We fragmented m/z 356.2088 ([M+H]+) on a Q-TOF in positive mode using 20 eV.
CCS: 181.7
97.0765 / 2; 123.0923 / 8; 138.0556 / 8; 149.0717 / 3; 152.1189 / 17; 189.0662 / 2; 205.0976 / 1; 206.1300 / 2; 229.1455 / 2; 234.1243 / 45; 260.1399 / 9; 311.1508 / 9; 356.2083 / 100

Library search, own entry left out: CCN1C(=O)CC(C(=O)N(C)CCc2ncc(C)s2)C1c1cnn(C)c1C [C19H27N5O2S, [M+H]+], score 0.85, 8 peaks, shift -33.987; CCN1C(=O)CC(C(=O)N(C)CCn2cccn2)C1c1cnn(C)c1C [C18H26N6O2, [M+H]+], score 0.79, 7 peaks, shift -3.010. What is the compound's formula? C19H25N5O2. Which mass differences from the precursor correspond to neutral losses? C2H7N (dimethylamine or ethylamine) to 311.1508. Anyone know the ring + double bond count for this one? 10. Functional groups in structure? amide; lactam; pyridine; imidazole. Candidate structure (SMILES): CCN1C(=O)CC(C(=O)N(C)Cc2ccccn2)C1c1nccn1CC.
